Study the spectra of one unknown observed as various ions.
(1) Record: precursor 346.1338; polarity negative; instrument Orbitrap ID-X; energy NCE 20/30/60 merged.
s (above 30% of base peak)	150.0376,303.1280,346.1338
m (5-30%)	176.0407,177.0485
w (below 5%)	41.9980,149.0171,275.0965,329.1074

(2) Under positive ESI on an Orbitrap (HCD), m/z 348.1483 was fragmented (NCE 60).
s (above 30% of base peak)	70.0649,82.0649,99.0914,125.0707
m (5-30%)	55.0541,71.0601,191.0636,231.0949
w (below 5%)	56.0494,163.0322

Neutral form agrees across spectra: 347.1411 from 346.1338 as [M-H]-, 347.1410 from 348.1483 as [M+H]+.
{"formula": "C16H21N5O2S", "fragments": "from the [M+H]+ precursor, 191.0636 C10H11N2S+, 125.0707 C6H9N2O+, 99.0914 C5H11N2+, 82.0649 C5H8N+, 70.0649 C4H8N+", "smiles": "N#Cc1c(NC(=O)CN2CCC(NC(N)=O)C2)sc2c1CCCC2"}
